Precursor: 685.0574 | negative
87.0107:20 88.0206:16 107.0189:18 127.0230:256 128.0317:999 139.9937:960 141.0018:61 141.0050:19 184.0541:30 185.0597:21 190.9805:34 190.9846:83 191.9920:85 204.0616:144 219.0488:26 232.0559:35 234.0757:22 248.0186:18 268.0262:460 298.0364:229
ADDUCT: [2M-H]-
NEUTRAL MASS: 343.0326
FORMULA: C14H11F2NO5S
FRAGMENTS: 141.0018 C6H5O2S-, 139.9937 C6H4O2S-, 128.0317 C6H4F2N-
SMILES: COc1ccc(S(=O)(=O)Nc2ccc(F)c(F)c2)cc1C(=O)O
INSTRUMENT: Bruker timsTOF Pro 2
COLLISION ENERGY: 60 eV
CCS: 232.0
